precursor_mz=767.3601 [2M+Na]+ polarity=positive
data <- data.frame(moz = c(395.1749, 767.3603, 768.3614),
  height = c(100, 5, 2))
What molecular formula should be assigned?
C21H25FN2O3
What's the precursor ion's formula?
C42H50F2N4NaO6+
Instrument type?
Bruker timsTOF Pro 2
Energy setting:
20 eV
Collision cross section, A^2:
270.5
